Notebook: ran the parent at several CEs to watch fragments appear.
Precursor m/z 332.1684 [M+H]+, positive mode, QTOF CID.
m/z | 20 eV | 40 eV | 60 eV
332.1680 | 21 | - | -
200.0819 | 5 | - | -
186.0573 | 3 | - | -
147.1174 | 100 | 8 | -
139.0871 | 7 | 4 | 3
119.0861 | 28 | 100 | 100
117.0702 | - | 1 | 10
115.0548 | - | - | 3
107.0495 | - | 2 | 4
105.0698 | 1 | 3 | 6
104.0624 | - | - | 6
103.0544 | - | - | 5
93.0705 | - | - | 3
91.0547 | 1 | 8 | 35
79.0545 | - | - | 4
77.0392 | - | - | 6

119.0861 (C9H11+) becomes the base peak at high energy, while 147.1174 (C11H15+) holds that role at low energy.
Fragment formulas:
147.1174 C11H15+; 119.0861 C9H11+; 117.0702 C9H9+; 91.0547 C7H7+
Provide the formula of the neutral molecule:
C19H25NO2S
What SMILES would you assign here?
CS(=O)(=O)c1ccc(CNC(C)Cc2ccc(C)cc2C)cc1
